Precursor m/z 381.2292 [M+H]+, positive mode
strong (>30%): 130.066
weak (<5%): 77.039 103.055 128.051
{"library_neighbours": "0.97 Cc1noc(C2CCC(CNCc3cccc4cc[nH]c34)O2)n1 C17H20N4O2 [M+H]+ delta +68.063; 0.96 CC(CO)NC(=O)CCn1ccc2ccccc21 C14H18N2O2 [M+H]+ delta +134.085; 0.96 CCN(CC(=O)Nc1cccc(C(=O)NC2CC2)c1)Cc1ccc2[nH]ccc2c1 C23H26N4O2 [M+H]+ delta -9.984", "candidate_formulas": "C22H28N4O2 (+1.8 ppm), C21H32O6 (+5.4 ppm), C27H28N2 (-8.7 ppm); 43 CHNOPSFCl formulas within 10 ppm", "formula": "C22H28N4O2", "precursor_ion": "C22H29N4O2+", "fragments": "130.066 C9H8N+", "smiles": "CC(C)n1cc(C2OCCC2C(=O)N(CC)Cc2ccc3[nH]ccc3c2)cn1", "name": "(2S,3S)-N-ethyl-N-[(1H-indol-5-yl)methyl]-2-[1-(propan-2-yl)-1H-pyrazol-4-yl]oxolane-3-carboxamide", "instrument": "Bruker timsTOF Pro 2", "collision_energy": "60 eV", "ccs": "187.9"}
